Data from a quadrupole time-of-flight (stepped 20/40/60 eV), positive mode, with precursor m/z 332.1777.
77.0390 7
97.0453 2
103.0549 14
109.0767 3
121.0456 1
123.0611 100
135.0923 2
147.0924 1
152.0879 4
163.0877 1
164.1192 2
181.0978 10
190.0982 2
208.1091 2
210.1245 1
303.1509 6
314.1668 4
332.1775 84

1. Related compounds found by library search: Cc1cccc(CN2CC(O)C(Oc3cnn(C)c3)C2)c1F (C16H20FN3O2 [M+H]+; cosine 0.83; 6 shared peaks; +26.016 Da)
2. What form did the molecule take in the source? [M+H]+
3. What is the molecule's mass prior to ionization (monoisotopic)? 331.1696
4. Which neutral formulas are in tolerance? C18H22FN3O2 (+2.5 ppm), C8H20F3N9O2 (+3.7 ppm), C10H26FN5O4S (+4.4 ppm), C13H28F2NO4P (-6.0 ppm); 38 CHNOPSFCl formulas within 10 ppm
5. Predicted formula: C18H22FN3O2
6. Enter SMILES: Cc1ccc(F)cc1CN1CC(C(=O)O)C(c2cnn(C)c2C)C1
